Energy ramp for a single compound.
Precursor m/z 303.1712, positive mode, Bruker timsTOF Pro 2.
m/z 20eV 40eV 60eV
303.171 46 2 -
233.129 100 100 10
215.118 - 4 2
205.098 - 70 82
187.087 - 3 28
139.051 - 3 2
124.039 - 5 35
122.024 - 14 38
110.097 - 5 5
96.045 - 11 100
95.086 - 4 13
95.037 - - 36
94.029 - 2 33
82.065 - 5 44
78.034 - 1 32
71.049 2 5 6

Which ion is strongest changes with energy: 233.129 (C13H17N2O2+) at the low end, 96.045 (C5H6NO+) at the high end.
Ion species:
[M+H]+
Provide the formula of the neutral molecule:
C17H22N2O3
Output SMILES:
O=C(c1ccnc(OC2CCOC2)c1)N1CCC2(CCC2)C1
